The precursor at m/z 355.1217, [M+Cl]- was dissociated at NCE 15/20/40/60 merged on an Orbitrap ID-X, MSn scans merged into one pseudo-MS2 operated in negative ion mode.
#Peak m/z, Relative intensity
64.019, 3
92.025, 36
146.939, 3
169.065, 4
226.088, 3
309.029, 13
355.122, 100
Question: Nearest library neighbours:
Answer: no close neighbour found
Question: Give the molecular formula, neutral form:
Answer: C20H20N2O2
Question: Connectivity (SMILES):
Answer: O=C(NCCC(O)c1cccc2ccccc12)Nc1ccccc1
